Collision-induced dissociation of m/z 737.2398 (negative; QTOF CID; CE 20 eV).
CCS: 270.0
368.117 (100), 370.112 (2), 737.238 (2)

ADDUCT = [2M-H]-
FORMULA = C17H23NO6S
